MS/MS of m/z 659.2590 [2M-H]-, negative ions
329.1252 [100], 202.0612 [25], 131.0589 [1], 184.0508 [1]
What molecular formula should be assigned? C16H18N4O4. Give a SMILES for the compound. O=C(O)CC1CN(C(=O)c2ccccc2Cn2cncn2)CCO1. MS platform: Bruker timsTOF Pro 2. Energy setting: 20/40/60 eV combined. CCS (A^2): 252.4.
